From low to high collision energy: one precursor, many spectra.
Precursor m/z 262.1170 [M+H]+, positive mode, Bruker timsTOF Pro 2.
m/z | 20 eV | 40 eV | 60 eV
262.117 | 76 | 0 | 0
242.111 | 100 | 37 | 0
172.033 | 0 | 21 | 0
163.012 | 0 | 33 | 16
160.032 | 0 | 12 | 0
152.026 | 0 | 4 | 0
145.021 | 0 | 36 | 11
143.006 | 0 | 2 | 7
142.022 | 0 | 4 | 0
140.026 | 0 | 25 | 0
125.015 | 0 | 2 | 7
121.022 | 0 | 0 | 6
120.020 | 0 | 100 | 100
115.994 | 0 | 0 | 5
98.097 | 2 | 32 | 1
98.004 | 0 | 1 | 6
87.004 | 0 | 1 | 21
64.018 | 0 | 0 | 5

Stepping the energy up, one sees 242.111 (C11H14F2N3O+) lose its lead to 120.020 (C5H2N3O+).
FORMULA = C11H14F3N3O
SMILES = O=C(c1cn[nH]c1C(F)(F)F)N1CCCCCC1
